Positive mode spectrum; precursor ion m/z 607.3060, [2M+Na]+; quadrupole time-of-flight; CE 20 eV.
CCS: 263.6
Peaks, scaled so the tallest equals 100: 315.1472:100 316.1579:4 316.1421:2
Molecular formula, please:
C16H21FN2O2
